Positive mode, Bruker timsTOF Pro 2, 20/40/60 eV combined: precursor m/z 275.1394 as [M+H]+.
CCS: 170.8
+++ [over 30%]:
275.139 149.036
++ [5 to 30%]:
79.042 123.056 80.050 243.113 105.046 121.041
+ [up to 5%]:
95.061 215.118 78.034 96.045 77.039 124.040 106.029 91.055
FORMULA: C15H18N2O3
SMILES: COC(=O)C1C2CCC(C2)C1NC(=O)c1ccncc1
NAME: methyl 3-(pyridine-4-amido)bicyclo[2.2.1]heptane-2-carboxylate
